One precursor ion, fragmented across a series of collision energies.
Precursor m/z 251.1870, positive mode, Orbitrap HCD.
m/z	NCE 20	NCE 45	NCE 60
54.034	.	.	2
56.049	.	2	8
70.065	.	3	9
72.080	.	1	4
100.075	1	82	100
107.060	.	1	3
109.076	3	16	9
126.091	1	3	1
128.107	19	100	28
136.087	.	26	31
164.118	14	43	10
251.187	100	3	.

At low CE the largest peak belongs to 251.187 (C13H23N4O+); by high CE, 100.075 (C5H10NO+) is largest.
What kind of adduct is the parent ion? [M+H]+. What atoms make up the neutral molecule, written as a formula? C13H22N4O. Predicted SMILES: Cc1cc(NCCCN2CCOCC2)nc(C)n1.
